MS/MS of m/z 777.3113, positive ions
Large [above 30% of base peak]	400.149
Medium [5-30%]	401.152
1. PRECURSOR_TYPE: [2M+Na]+
2. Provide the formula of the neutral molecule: C19H19N7O2
3. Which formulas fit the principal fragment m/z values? 400.149 C19H19N7NaO2+
4. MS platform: Bruker timsTOF Pro 2
5. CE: 20 eV
6. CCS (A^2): 267.1
